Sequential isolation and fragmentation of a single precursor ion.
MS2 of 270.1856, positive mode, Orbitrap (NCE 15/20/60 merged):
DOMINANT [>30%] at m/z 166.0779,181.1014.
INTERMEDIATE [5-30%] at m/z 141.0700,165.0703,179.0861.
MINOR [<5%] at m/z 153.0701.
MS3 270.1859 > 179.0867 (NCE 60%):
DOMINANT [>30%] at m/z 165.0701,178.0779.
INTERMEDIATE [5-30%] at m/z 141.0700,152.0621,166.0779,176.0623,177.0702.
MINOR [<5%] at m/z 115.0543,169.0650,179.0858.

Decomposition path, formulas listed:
C18H24NO+ -(C4H13NO)-> C14H11+
{"adduct": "[M+H]+", "formula": "C18H23NO", "class": "Benzenoids > Benzene and substituted derivatives > Diphenylmethanes", "smiles": "Cc1ccccc1C(OCCN(C)C)c1ccccc1", "name": "Lopac-O-3752"}
